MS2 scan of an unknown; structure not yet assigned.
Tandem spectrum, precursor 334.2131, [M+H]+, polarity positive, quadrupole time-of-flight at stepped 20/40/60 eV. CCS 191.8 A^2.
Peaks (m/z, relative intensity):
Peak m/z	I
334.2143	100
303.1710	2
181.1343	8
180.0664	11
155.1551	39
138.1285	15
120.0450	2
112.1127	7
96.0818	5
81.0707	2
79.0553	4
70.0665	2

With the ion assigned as [M+H]+, the free molecule has mass 334.2131 - 1.0073 = 333.2058.
Formula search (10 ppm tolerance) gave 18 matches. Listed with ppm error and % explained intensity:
C18H27N3O3 +1.7 ppm, 87%
C16H29F2N3S +2.4 ppm, 79%
C13H28ClN7O +4.3 ppm, 76%
C12H28N7O2P +4.8 ppm, 80%
C14H23N9O +9.8 ppm, 76%
Assigned: C18H27N3O3; ppm error +1.7; rings + double bonds 7.
Key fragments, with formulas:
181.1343 C10H17N2O+, loss of C8H11NO2
180.0664 C9H10NO3+, loss of C9H18N2
155.1551 C9H19N2+, loss of C9H9NO3
138.1285 C9H16N+, loss of C9H12N2O3
112.1127 C7H14N+, loss of C11H14N2O3
96.0818 C6H10N+, loss of C12H18N2O3
79.0553 C6H7+, loss of C12H21N3O3
Q: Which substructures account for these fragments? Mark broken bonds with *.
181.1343 *C(=O)NC1CC2CCCC(C1)N2C
180.0664 *C(=O)c1[nH]c(C)c(C(=O)OC)c1C
155.1551 *NC1CC2CCCC(C1)N2C
138.1285 *C1CC2CCCC(C1)N2C
So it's c1(C(=O)NC2CC3CCCC(C2)N3C)[nH]c(C)c(C(=O)OC)c1C, which fits C18H27N3O3.
